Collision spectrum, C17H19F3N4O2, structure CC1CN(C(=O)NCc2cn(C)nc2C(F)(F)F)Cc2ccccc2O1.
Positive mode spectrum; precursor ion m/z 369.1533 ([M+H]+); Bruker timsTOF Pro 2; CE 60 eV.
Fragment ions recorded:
intense, > 30 %	107.050 163.049
moderate, 5–30 %	77.040 79.055 91.055 119.086 120.057 145.058
faint, ≤ 5 %	110.022 134.022 140.062 147.082
CCS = 176.9
